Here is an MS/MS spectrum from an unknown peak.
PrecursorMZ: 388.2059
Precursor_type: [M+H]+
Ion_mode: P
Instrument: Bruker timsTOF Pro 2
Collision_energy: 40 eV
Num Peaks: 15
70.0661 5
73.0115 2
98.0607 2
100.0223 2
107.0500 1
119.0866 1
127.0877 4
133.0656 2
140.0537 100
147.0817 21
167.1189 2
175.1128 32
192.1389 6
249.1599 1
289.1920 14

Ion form [M+H]+; neutral M computed as 388.2059 - 1.0073 = 387.1986.
Accurate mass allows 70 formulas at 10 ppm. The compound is C21H29N3O2S (+1.5 ppm, 9 rings plus double bonds).
Product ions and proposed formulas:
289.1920 C17H25N2O2+, loss of C4H5NS
192.1389 C12H18NO+, loss of C9H12N2OS
175.1128 C12H15O+, loss of C9H15N3OS
147.0817 C10H11O+, loss of C11H19N3OS
140.0537 C7H10NS+, loss of C14H20N2O2
127.0877 C6H11N2O+, loss of C15H19NOS
70.0661 C4H8N+, loss of C17H22N2O2S; pyrrolinium (proline/pyrrolidine immonium)
We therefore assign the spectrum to CCOc1ccc(C2CCCN2C(=O)CNC(C)(C)c2ncc(C)s2)cc1, a compound of formula C21H29N3O2S.
